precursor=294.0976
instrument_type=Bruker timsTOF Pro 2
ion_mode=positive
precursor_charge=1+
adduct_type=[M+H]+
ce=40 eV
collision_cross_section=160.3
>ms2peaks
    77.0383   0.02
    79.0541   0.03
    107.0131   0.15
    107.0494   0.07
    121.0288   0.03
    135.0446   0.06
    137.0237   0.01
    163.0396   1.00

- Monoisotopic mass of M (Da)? 293.0899
- Assigned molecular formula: C14H15NO6
- Notes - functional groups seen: carboxylic acid, amide, benzene ring, morpholine
- SMILES: C1(C(=O)O)CN(C(=O)c2cccc3c2OCCO3)CCO1
